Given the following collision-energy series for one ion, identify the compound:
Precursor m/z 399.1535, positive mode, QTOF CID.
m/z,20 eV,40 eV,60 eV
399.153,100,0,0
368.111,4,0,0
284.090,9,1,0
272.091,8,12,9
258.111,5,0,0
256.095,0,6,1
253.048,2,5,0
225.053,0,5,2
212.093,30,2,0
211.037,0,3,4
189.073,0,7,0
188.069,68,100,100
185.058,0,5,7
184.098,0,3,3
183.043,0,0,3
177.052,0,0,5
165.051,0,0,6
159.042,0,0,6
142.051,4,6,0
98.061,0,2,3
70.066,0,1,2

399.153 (C19H22F3N2O4+) dominates at low energy and 188.069 (C9H9F3N+) at high energy.
adduct: [M+H]+
fragments: 212.093 C10H14NO4+; 188.069 C9H9F3N+
formula: C19H21F3N2O4
smiles: CN1C(=O)CCC(C(=O)N2CCC(C(=O)O)C2)C1c1ccc(C(F)(F)F)cc1
